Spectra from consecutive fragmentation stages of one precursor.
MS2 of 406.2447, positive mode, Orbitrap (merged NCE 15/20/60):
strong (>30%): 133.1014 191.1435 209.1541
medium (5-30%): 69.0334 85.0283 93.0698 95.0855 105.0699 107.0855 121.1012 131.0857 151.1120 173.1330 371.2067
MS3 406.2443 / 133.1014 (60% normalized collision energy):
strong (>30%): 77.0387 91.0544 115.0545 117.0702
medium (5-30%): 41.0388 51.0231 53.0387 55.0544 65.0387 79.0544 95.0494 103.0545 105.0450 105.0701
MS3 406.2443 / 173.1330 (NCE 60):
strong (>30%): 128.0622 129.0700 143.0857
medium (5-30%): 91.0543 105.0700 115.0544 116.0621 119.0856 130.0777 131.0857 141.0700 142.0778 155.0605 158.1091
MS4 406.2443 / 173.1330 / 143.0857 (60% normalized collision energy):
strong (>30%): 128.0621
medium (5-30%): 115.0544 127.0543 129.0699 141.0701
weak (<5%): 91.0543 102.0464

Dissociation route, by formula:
C19H36NO8+, minus C9H23NO8 gives C10H13+
C19H36NO8+, minus C6H19NO8 gives C13H17+, minus C2H6 gives C11H11+
Question: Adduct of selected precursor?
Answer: [M+NH4]+
Question: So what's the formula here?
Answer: C19H32O8
Question: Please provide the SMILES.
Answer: CC(=O)CCC1=C(C)C(OC2OC(CO)C(O)C(O)C2O)C(O)CC1(C)C
